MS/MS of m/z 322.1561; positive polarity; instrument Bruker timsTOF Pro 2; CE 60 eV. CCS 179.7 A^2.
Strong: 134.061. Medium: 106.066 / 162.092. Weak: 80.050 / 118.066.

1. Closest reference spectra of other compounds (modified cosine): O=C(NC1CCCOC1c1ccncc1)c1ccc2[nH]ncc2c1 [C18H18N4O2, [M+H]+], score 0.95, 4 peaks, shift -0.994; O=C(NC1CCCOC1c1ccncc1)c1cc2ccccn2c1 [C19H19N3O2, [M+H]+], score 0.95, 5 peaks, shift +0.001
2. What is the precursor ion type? [M+H]+
3. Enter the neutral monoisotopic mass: 321.1477
4. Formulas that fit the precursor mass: C16H20FN3O3 (-0.1 ppm), C14H22F3N3S (+0.5 ppm), C19H19N3O2 (+3.4 ppm), C13H21F2N3O4 (-3.7 ppm), C12H24FN5S2 (+9.7 ppm); 33 CHNOPSFCl formulas within 10 ppm
5. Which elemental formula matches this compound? C19H19N3O2
6. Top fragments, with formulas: 162.092 C10H12NO+, 134.061 C8H8NO+, 106.066 C7H8N+
7. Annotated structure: O=C(NC1CCCOC1c1ccncc1)c1ccc2cc[nH]c2c1
